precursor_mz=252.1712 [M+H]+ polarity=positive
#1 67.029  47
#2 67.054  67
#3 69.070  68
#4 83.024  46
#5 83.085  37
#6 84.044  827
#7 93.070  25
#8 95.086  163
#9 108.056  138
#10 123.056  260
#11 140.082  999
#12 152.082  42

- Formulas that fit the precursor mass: C13H21N3O2 (+2.2 ppm), C10H22FN3O3 (-2.4 ppm), C11H26NO3P (-4.4 ppm), C8H22ClN7 (+5.6 ppm); 5 CHNOPSFCl formulas within 10 ppm
- Which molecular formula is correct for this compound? C13H21N3O2
- Can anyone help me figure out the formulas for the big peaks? 140.082 C6H10N3O+; 123.056 C6H7N2O+; 95.086 C7H11+
- Please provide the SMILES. COc1cc(C)nc(NC(C)C2CCOCC2)n1
- MS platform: Bruker timsTOF Pro 2
- CE: 40 eV
- CCS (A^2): 157.4
